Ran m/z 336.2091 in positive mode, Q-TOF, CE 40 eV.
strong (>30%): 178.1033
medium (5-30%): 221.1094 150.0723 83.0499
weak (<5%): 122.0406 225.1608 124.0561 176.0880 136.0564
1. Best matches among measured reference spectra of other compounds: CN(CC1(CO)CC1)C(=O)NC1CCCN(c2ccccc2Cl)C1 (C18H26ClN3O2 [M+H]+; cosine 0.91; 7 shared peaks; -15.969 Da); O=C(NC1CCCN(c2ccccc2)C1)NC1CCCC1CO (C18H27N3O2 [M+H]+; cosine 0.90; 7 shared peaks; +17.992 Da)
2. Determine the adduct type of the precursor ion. [M+H]+
3. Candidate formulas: C16H31FNO3P (-2.2 ppm), C18H26FN3O2 (+2.7 ppm), C18H29N3OS (-3.9 ppm), C13H29N5O3S (+8.1 ppm); 21 CHNOPSFCl formulas within 10 ppm
4. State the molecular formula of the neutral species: C18H26FN3O2
5. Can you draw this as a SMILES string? CN(CC1CCOC1)C(=O)NC1CCCN(c2ccccc2F)C1
6. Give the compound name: 1-[1-(2-fluorophenyl)piperidin-3-yl]-3-methyl-3-[(oxolan-3-yl)methyl]urea
